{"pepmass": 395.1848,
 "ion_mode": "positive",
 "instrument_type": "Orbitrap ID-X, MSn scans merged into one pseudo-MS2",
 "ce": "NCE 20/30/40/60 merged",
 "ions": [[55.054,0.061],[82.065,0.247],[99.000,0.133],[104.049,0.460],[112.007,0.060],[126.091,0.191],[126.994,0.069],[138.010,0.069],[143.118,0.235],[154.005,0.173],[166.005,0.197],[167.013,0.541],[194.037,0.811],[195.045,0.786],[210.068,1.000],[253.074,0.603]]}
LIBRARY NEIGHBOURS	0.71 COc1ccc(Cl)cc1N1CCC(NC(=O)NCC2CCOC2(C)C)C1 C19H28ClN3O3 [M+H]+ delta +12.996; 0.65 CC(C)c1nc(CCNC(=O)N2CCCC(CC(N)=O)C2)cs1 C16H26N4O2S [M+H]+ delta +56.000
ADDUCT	[M+H]+
CANDIDATE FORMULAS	C10H29ClFN8O3P (+0.6 ppm), C19H27ClN4O3 (+0.9 ppm), C14H30ClF3N4OS (-1.4 ppm), C14H28Cl2N8O (+3.1 ppm), C15H20F2N10O (-3.6 ppm); 53 CHNOPSFCl formulas within 5 ppm
FORMULA	C19H27ClN4O3
FRAGMENTS	253.074 C12H14ClN2O2+, 210.068 C11H13ClNO+, 194.037 C10H9ClNO+, 166.005 C8H5ClNO+, 143.118 C7H15N2O+, 126.091 C7H12NO+, 104.049 C7H6N+, 82.065 C5H8N+
GROUPS	amide, methoxy, aniline nitrogen, urea, benzene ring, piperidine, pyrrolidine
SMILES	COc1ccc(Cl)cc1N1CCC(NC(=O)N2CCC(CC(N)=O)CC2)C1
